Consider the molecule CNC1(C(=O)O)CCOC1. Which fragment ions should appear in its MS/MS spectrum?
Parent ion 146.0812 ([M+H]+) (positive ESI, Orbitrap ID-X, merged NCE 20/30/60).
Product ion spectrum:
41.038 3 C3H5+
42.034 6 C2H4N+
44.049 24 C2H6N+
69.033 2 C4H5O+
70.065 5 C4H8N+
72.044 38 C3H6NO+
100.076 100 C5H10NO+
118.050 2 C4H8NO3+
146.081 23 C6H12NO3+
